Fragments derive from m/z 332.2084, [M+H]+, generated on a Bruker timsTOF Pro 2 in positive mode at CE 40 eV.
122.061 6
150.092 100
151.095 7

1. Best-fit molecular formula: C17H25N5O2
2. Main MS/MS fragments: 150.092 C9H12NO+; 122.061 C7H8NO+
3. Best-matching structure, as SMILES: CCn1c(C)cc(C(=O)N(C)CC2OCCC2c2ncn[nH]2)c1C
